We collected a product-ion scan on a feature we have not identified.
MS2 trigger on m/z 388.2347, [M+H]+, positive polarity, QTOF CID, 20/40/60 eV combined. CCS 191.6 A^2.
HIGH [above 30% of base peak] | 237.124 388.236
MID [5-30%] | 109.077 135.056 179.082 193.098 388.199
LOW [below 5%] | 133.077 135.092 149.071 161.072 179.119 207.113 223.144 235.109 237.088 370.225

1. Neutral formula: C20H29N5O3
2. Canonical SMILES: COCCn1nc(C(=O)N2CCCc3c(cnn3C)C2)c2c1C(C)OC(C)C2
